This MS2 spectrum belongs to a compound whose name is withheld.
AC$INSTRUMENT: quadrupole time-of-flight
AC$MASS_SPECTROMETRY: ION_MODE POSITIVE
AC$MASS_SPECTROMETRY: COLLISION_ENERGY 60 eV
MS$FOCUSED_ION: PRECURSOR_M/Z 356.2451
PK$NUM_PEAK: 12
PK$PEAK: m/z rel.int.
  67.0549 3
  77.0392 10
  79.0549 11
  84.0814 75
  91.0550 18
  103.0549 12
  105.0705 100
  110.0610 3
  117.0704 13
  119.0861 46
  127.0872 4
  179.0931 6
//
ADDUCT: [M+H]+
FORMULA: C20H29N5O
NAME: N-[2,2-dimethyl-1-(3-methylphenyl)propyl]-3-(1H-1,2,4-triazol-1-yl)piperidine-1-carboxamide
SMILES: Cc1cccc(C(NC(=O)N2CCCC(n3cncn3)C2)C(C)(C)C)c1
